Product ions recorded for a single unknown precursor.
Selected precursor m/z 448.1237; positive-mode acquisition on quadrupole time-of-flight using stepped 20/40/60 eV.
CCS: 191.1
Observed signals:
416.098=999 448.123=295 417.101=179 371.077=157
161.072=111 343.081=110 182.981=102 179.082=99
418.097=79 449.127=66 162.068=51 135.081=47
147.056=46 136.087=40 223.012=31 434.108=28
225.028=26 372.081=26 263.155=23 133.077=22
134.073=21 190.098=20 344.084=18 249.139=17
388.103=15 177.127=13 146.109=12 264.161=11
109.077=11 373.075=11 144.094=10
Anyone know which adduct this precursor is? [M+H]+. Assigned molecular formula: C21H26BrN3O3. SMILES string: COC(=O)c1cc2n(n1)CCCC2NC(=O)C(C)(C)Cc1ccc(Br)c(C)c1.
